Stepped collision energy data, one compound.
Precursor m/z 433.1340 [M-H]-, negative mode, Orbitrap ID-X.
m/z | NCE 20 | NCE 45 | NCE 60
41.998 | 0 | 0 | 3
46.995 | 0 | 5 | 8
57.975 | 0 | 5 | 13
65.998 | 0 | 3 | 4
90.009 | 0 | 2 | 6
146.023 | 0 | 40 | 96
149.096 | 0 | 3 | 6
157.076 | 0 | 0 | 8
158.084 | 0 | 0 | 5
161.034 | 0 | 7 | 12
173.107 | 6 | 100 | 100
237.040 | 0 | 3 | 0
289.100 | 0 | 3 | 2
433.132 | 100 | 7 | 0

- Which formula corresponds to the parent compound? C23H22N4O3S
- Output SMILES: CSc1nc(Oc2cc(C)cc(C(C)C)c2)cc(-n2[nH]c(=O)c3ccccc3c2=O)n1
